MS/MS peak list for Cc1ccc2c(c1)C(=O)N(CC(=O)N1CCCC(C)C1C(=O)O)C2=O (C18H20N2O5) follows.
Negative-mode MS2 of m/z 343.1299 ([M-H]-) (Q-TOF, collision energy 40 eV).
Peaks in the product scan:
strong (>30%): 173.048 [C10H7NO2-]
medium (5-30%): 142.087 [C7H12NO2-] 160.040 [C9H6NO2-] 200.035 [C11H6NO3-]
weak (<5%): 116.051 [C8H6N-] 181.099 [C9H13N2O2-] 255.149 [C16H19N2O-] 281.130 [C17H17N2O2-]
